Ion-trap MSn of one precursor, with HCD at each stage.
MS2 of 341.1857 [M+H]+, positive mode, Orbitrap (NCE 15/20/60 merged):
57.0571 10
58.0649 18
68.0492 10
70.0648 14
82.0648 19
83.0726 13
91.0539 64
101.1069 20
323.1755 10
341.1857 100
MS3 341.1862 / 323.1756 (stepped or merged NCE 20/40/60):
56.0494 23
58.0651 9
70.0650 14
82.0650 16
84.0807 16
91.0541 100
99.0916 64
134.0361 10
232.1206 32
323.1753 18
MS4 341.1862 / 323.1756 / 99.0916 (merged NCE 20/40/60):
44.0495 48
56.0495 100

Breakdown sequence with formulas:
C20H25N2O3+, minus H2O gives C20H23N2O2+, minus C15H12O2 gives C5H11N2+
- Formula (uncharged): C20H24N2O3
- Give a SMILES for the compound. O=C(COc1ccc(OCc2ccccc2)cc1)N1CCCNCC1
